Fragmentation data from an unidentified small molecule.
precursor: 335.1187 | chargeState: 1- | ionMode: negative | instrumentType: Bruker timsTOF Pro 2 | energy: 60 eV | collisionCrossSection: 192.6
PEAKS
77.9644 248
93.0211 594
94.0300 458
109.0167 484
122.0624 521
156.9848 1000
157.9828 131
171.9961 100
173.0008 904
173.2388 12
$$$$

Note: [M-H]- assumed; M = 335.1187 + 1.0073 = 336.1260 Da.
Accurate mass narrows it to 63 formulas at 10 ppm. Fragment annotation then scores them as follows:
C15H20N4O3S +1.1 ppm, 100%
C12H21FN4O4S -2.3 ppm, 97%
C12H18F2N4O5 +4.3 ppm, 94%
C17H21ClN2O3 +5.7 ppm, 91%
C16H21N2O4P +6.2 ppm, 91%
Record: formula C15H20N4O3S; mass accuracy +1.1 ppm; RDBE 8; chosen by fragment support.
Taking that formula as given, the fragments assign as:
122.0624 C7H8NO-, loss of C8H11N3O2S
94.0300 C5H4NO-, loss of C10H15N3O2S
77.9644 NO2S-, loss of C15H19N3O
Suggested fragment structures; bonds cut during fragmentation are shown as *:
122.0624 *c1ccc(OCC)nc1
94.0300 *Oc1ccc(*)cn1
77.9644 *NS(*)(=O)=O
It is 6-ethoxy-N-({5H,6H,7H,8H-imidazo[1,2-a]pyridin-7-yl}methyl)pyridine-3-sulfonamide, C15H20N4O3S; SMILES string CCOc1ccc(S(=O)(=O)NCC2CCn3ccnc3C2)cn1.
Any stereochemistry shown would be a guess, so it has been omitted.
